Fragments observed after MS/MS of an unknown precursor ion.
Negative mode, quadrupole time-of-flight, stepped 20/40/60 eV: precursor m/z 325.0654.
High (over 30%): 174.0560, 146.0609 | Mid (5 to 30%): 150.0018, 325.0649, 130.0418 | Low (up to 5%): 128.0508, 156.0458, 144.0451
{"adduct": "[M-H]-", "neutral_mass": "326.0725", "precursor_ion": "C17H13N2O3S-", "fragments": "174.0560 C10H8NO2-; 150.0018 C7H4NOS-; 146.0609 C9H8NO-", "formula": "C17H14N2O3S", "rdbe": "12", "groups": "amide; alcohol; benzene ring; furan; thiazole", "smiles": "O=C(NC1c2ccccc2CC1O)c1cnc(-c2ccco2)s1", "name": "2-(furan-2-yl)-N-[(1S,2R)-2-hydroxy-2,3-dihydro-1H-inden-1-yl]-1,3-thiazole-5-carboxamide"}
